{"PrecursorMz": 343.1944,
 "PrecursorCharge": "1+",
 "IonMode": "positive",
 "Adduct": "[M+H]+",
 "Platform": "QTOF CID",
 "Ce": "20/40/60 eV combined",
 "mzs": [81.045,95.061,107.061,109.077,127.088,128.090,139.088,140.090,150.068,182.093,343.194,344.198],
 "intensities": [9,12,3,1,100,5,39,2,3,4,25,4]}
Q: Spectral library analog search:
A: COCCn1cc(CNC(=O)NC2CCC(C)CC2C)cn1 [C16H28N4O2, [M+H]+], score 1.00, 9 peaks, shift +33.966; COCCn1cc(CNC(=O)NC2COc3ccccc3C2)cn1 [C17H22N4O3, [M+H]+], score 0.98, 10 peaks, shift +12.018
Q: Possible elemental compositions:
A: C16H24F2N4O2 (+1.1 ppm), C11H22N10O3 (-1.5 ppm), C9H21F3N10O (+5.7 ppm), C15H32Cl2N2O2 (+8.9 ppm); 41 CHNOPSFCl formulas within 10 ppm
Q: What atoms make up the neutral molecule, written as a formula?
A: C16H24F2N4O2
Q: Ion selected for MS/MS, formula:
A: C16H25F2N4O2+
Q: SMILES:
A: COCCn1cc(CNC(=O)NC2CCC3(CC2)CC3(F)F)cn1
